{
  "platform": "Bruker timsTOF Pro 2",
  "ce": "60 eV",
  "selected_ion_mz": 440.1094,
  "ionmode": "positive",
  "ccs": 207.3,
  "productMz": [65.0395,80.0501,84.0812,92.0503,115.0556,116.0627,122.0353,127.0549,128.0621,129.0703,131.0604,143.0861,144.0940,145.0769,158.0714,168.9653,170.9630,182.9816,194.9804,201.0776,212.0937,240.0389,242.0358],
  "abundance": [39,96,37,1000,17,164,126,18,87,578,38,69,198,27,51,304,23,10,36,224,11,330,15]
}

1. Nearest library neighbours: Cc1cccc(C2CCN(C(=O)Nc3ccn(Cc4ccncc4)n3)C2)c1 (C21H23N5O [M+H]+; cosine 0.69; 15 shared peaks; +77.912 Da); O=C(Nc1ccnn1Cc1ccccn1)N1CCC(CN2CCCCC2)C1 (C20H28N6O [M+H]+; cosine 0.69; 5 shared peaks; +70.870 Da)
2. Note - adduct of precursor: [M+H]+
3. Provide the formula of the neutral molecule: C21H22BrN5O
4. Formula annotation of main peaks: 240.0389 C11H15BrN+; 129.0703 C10H9+; 92.0503 C6H6N+
5. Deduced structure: O=C(Nc1ccn(Cc2ccncc2)n1)N1CCC(c2ccccc2Br)CC1
